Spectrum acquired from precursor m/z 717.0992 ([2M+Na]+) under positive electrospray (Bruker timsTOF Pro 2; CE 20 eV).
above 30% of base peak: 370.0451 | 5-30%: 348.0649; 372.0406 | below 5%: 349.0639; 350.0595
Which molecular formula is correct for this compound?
C13H12F3N3O3S
